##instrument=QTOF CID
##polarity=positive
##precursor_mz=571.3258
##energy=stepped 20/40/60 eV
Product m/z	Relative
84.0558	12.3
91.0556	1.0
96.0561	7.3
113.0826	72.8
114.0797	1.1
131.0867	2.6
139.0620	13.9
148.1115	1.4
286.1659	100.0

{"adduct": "[2M+H]+", "formula": "C15H19N5O", "smiles": "N(Cc1ncnn1C)C(=O)NC1CC(c2ccccc2)C1"}
